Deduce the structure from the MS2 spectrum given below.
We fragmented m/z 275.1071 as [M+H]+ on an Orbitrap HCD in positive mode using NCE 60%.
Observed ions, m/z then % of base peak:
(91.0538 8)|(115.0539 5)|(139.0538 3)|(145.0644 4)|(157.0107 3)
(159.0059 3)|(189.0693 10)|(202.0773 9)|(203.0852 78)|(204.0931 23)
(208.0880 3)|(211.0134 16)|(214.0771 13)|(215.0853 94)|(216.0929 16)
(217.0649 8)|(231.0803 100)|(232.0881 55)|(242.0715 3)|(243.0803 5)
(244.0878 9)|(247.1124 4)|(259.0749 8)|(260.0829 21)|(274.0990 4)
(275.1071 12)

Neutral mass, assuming [M+H]+: 275.1071 - 1.0073 = 274.0998 Da.
Of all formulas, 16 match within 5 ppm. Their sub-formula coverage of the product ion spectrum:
C10H16FN4O2P +1.2 ppm, 96%
C19H14O2 +1.6 ppm, 96%
C9H12F2N6O2 +3.1 ppm, 95%
Coverage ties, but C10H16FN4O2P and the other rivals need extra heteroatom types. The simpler C19H14O2 is right (+1.6 ppm; RDBE 13).
Main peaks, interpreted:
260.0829 C18H12O2+, loss of a methyl radical (CH3)
232.0881 C17H12O+, loss of C2H3O
231.0803 C17H11O+, loss of C2H4O
216.0929 C17H12+, loss of C2H3O2
215.0853 C17H11+, loss of C2H4O2
Cleavage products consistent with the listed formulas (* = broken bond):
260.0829 *Oc1ccc(C#Cc2ccccc2C(=O)C=C=C)cc1
Identified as C=C=CC(=O)c1ccccc1C#Cc1ccc(OC)cc1 (molecular formula C19H14O2).
